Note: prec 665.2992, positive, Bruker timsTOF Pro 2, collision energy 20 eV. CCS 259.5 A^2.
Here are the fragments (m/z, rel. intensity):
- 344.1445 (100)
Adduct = [2M+Na]+
Formula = C15H22F3NO3
